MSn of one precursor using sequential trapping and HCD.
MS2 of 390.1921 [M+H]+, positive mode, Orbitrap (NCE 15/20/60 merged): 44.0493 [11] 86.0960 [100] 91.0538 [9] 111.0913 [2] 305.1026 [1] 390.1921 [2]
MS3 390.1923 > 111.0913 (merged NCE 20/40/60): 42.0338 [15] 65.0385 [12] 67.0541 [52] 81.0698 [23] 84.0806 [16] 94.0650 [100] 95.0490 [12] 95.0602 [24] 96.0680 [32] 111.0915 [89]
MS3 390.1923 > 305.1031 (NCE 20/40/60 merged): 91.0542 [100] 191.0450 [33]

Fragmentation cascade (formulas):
C22H24N5O2+ -(C16H13N3O2)-> C6H11N2+
C22H24N5O2+ -(C5H11N)-> C17H13N4O2+
1. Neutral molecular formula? C22H23N5O2
2. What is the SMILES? c12ccccc1c(-c1nc(C(N)CC(C)C)no1)nn(Cc1ccccc1)c2=O
3. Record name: 4-[3-(1-amino-3-methylbutyl)-1,2,4-oxadiazol-5-yl]-2-benzyl-1,2-dihydrophthalazin-1-one
